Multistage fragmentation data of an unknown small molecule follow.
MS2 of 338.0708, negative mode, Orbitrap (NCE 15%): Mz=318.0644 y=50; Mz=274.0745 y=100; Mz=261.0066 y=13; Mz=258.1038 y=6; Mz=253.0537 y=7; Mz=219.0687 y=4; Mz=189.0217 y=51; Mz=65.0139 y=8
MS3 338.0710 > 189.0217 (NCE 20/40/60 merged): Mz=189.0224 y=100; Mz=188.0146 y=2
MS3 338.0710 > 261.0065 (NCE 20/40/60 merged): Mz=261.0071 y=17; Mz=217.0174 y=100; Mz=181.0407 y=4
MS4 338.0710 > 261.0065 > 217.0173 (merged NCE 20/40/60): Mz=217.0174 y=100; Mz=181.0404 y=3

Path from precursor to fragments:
C15H14ClFN3O3- -(C3H8FN)-> C12H6ClN2O3- -(CO2)-> C11H6ClN2O-
In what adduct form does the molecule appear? [M-H]-
State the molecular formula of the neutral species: C15H15ClFN3O3
What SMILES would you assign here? CCCN(Cc1c(F)cccc1Cl)C(=O)c1cc(C(=O)O)[nH]n1
